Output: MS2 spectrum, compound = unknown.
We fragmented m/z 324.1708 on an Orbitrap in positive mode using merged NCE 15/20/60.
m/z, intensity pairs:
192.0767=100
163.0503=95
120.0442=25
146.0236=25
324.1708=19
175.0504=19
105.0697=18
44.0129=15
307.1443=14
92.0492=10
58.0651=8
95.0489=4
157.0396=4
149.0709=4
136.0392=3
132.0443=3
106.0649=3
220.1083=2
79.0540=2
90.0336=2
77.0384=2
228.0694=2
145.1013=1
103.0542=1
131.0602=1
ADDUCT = [M+H]+
PRECURSOR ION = C19H22N3O2+
FORMULA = C19H21N3O2
RDBE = 11
GROUPS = amide, urea, benzene ring
SMILES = CC1(C)CN(C(=O)Nc2cccc(C(N)=O)c2)C1c1ccccc1
